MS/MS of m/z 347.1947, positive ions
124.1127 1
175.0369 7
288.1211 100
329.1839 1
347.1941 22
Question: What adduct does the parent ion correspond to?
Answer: [M+H]+
Question: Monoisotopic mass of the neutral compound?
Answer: 346.1868
Question: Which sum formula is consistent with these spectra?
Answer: C17H25F3N2O2
Question: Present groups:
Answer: alcohol, secondary amine, tertiary amine, benzene ring, piperidine, trifluoromethyl
Question: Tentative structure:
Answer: CC(C)NC1(CO)CCN(Cc2ccc(OC(F)(F)F)cc2)CC1
Question: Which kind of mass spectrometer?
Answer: Bruker timsTOF Pro 2
Question: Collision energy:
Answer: 20 eV
Question: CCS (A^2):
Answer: 177.4
